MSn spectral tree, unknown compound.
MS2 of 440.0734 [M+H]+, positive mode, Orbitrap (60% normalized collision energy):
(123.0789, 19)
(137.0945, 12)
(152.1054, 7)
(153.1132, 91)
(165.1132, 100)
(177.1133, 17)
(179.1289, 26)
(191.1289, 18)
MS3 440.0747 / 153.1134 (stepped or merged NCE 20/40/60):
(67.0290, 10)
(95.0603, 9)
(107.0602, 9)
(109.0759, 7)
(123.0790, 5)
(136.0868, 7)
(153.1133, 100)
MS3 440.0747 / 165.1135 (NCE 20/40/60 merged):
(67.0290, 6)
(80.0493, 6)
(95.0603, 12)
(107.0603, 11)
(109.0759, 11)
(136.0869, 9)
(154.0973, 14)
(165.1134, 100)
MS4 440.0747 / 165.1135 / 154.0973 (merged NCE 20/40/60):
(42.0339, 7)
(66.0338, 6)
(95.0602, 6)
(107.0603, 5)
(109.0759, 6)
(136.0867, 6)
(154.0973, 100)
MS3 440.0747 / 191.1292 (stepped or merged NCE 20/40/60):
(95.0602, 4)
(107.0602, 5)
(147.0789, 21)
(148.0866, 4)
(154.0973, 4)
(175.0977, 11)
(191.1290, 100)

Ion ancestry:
C17H23BrN5O2S+, minus C10H10BrNO2S gives C7H13N4+
C17H23BrN5O2S+, minus C9H10BrNO2S gives C8H13N4+
C17H23BrN5O2S+, minus C7H8BrNO2S gives C10H15N4+
1. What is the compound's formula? C17H22BrN5O2S
2. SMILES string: C1CN(c2nc(C)cc(N(C)C)n2)CCN1S(=O)(=O)c1ccc(Br)cc1
